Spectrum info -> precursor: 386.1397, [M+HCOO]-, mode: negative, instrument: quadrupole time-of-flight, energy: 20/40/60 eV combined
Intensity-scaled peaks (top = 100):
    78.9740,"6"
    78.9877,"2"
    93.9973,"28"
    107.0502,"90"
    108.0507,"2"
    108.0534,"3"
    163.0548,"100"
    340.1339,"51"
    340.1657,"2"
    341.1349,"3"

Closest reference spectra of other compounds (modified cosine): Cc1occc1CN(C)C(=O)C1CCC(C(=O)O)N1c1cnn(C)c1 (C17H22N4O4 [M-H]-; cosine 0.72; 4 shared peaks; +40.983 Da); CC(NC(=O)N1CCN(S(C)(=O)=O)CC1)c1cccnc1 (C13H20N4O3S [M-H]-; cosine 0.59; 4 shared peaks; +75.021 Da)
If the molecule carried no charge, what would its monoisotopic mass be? 341.1409
Formulas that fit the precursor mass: C23H19NO2 (-0.2 ppm), C15H23N3O4S (+1.7 ppm), C11H23N3O9 (-5.7 ppm); 52 CHNOPSFCl formulas within 10 ppm
Formula: C15H23N3O4S
Top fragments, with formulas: 340.1339 C15H22N3O4S-, 163.0548 C5H11N2O2S-, 107.0502 C7H7O-, 93.9973 CH4NO2S-, 78.9740 HNO2S-
What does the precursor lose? CH2O2 (formic acid from the adduct) to 340.1339
Q: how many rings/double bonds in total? 6
Any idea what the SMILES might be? Cc1ccc(OCCNC(=O)N2CCN(S(C)(=O)=O)CC2)cc1
